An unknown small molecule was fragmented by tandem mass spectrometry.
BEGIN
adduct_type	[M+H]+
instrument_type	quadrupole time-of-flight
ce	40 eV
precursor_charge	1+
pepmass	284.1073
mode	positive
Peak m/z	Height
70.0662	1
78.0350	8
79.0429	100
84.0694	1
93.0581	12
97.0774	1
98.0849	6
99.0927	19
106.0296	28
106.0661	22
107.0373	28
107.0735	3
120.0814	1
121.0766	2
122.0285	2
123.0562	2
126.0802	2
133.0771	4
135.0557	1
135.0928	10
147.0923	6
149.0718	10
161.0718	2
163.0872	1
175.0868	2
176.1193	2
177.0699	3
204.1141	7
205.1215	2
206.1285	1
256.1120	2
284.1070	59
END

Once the [M+H]+ adduct is accounted for, M = 284.1073 - 1.0073 = 283.1000 Da.
Of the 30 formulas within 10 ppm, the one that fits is C12H17N3O3S (+3.4 ppm, RDBE 6).
Peak-by-peak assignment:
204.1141 C11H14N3O+, loss of CH4O2S
149.0718 C8H9N2O+, loss of C4H9NO2S
135.0928 C8H11N2+, loss of C4H7NO3S
107.0373 C6H5NO+, loss of C6H13N2O2S
106.0296 C6H4NO+, loss of C6H14N2O2S
99.0927 C5H11N2+, loss of C7H7NO3S
93.0581 C6H7N+, loss of C6H11N2O3S
79.0429 C5H5N+, loss of C7H13N2O3S
78.0350 C5H4N+, loss of C7H14N2O3S
Structure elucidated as CS(=O)(=O)N1CCCN(C(=O)c2ccncc2)CC1; its formula is C12H17N3O3S.
Alternative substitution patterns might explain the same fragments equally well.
